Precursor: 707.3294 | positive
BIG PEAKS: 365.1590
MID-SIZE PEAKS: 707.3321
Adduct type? [2M+Na]+
Neutral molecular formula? C18H22N4O3
Which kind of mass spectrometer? Bruker timsTOF Pro 2
CE: 20 eV
CCS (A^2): 265.4
